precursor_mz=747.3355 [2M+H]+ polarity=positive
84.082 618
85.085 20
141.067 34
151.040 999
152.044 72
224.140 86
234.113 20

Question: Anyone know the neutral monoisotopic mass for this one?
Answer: 373.1638
Question: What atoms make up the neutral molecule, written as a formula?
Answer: C19H23N3O5
Question: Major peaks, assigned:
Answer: 224.140 C11H18N3O2+; 151.040 C8H7O3+; 141.067 C6H9N2O2+; 84.082 C5H10N+
Question: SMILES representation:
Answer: COc1ccc(C(=O)N2CCCCC2c2nnc(C3CCCO3)o2)c(O)c1
Question: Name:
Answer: 5-methoxy-2-(2-{5-[(2R)-oxolan-2-yl]-1,3,4-oxadiazol-2-yl}piperidine-1-carbonyl)phenol
Question: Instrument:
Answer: Bruker timsTOF Pro 2
Question: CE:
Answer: 60 eV
Question: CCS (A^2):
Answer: 266.9
